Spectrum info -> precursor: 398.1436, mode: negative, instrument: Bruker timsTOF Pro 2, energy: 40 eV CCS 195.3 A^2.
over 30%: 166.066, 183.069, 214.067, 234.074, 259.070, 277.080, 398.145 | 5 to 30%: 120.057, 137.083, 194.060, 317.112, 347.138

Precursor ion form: [M-H]-. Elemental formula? C20H19F2N5O2. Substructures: amide; aniline nitrogen; benzene ring. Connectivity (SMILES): c1cc(Nc2ccccc2C(=O)NC2CCc3ncnn3C2)ccc1OC(F)F.
